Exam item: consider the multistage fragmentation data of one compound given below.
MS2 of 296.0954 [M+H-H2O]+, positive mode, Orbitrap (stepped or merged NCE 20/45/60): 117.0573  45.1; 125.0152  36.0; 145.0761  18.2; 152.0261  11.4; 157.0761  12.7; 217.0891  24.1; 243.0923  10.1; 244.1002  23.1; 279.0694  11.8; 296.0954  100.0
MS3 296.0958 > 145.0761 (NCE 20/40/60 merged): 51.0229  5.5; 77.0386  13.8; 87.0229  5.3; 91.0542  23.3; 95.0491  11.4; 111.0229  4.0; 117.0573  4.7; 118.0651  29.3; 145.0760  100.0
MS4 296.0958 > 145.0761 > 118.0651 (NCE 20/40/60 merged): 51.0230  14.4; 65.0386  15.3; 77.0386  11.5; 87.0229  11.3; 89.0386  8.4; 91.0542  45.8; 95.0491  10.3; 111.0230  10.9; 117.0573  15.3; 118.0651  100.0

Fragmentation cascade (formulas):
C17H15ClN3+ -(C8H6ClN)-> C9H9N2+ -(CHN)-> C8H8N+
FORMULA	C17H16ClN3O
SMILES	NCC(O)(c1ccc(Cl)cc1)c1ccc(-c2cn[nH]c2)cc1
